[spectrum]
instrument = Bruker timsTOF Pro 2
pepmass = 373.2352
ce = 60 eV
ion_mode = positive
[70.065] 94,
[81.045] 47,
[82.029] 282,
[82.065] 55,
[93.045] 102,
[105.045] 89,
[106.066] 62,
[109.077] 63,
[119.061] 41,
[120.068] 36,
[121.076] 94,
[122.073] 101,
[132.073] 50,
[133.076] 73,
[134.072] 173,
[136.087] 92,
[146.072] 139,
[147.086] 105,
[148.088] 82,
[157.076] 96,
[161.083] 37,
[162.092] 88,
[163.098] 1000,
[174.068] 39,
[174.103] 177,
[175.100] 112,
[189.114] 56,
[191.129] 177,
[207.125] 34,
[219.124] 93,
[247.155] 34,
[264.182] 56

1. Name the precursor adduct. [M+H]+
2. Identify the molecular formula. C19H28N6O2
3. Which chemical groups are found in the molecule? amide; secondary amine; aniline nitrogen; pyrrolidine; pyrimidine
4. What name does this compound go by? 4-[(3R)-3-{[(3-ethyl-1,2-oxazol-4-yl)methyl]amino}pyrrolidin-1-yl]-N,N,5,6-tetramethylpyrimidine-2-carboxamide
5. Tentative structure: CCc1nocc1CNC1CCN(c2nc(C(=O)N(C)C)nc(C)c2C)C1
